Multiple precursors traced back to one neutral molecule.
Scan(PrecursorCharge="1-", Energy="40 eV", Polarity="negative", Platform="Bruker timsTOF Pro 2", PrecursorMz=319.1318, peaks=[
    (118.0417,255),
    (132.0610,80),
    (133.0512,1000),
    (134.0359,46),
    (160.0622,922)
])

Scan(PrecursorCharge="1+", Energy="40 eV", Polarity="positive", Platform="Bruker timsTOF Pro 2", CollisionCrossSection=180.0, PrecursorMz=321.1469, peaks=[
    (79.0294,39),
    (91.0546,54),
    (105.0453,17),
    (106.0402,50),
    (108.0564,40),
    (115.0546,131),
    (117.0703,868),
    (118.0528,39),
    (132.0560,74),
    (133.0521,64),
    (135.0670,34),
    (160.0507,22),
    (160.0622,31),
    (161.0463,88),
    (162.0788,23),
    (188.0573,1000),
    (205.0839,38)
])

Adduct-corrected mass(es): 320.1391 from 319.1318 as [M-H]-, 320.1396 from 321.1469 as [M+H]+.
FORMULA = C17H16N6O
FRAGMENTS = from the [M+H]+ precursor, 188.0573 C8H6N5O+, 133.0521 C6H5N4+, 117.0703 C9H9+, 115.0546 C9H7+, 91.0546 C7H7+
SMILES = N(C(=O)Nc1cnn(-c2ncccn2)c1)C1CCc2ccccc21
